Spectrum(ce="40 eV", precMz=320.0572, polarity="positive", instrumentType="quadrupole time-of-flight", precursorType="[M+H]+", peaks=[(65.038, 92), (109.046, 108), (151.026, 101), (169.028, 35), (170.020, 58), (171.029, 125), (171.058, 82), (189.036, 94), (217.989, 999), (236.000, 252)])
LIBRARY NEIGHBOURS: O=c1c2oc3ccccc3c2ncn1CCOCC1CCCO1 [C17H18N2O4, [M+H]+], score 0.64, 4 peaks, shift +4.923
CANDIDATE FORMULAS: C8H16ClF2N5S2 (-1.4 ppm), C13H12F3NO3S (+2.9 ppm), C9H12F3NO8 (-4.9 ppm), C13H18ClNO2S2 (+10.0 ppm); 70 CHNOPSFCl formulas within 10 ppm
FORMULA: C13H12F3NO3S
SMILES: N#Cc1ccc(S(=O)(=O)CC2CCCO2)cc1C(F)(F)F
